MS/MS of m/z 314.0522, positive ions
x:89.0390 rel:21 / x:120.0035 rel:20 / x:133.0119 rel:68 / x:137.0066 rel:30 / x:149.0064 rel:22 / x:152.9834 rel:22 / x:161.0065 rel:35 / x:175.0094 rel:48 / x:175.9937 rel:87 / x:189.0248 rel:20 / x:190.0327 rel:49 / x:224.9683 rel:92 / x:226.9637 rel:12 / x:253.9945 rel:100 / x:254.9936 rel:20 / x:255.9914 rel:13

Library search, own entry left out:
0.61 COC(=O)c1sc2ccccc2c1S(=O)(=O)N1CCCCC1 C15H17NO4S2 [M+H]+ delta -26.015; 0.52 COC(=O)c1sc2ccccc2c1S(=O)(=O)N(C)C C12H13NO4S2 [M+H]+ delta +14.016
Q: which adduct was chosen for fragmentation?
[M+H]+
Molecular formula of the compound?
C13H15NO4S2
Write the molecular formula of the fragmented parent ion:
C13H16NO4S2+
Interpreted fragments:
253.9945 C10H8NO3S2+, 224.9683 C9H5O3S2+, 175.9937 C9H4O2S+
Annotated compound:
methyl 3-[ethyl(methyl)sulfamoyl]-1-benzothiophene-2-carboxylate
Top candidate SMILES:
CCN(C)S(=O)(=O)c1c(C(=O)OC)sc2ccccc12
Instrument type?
Bruker timsTOF Pro 2
Collision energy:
40 eV
Collision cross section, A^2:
160.5
